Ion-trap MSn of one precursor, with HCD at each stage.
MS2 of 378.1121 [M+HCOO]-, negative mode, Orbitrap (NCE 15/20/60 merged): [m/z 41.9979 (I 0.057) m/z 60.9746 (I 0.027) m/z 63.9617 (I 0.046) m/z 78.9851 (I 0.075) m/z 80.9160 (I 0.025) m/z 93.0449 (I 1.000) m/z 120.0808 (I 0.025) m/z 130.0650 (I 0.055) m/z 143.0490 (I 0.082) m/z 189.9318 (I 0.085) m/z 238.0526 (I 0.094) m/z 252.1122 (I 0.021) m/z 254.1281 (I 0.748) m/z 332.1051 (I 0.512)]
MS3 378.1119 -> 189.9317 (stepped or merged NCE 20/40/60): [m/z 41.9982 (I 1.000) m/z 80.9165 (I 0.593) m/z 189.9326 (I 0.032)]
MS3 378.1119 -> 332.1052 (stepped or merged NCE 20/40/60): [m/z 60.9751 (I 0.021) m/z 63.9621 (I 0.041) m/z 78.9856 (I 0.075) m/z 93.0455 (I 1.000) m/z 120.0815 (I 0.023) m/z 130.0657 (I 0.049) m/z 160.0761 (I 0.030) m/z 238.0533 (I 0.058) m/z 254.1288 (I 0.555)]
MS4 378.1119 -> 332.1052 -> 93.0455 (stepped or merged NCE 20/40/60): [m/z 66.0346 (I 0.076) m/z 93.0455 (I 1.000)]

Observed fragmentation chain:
C17H20N3O5S- -(CH2O2)-> C16H18N3O3S- -(C11H13NO3S)-> C5H5N2-
{"formula": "C16H19N3O3S", "smiles": "c1(C)ccc(C)cc1N(CC(=O)Nc1cccnc1)S(C)(=O)=O", "name": "2-[2,5-dimethyl(methylsulfonyl)anilino]-N-(3-pyridinyl)acetamide"}
